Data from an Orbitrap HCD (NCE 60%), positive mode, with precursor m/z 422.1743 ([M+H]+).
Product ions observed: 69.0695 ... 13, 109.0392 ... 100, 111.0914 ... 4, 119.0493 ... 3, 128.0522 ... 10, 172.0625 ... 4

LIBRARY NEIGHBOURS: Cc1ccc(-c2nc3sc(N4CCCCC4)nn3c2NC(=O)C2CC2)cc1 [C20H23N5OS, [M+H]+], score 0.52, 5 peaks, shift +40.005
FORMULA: C21H23N7OS
PRECURSOR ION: C21H24N7OS+
RDBE: 14
SMILES: Cc1cccc(-c2nc3sc(N4CCCCC4)nn3c2NC(=O)c2ccnn2C)c1
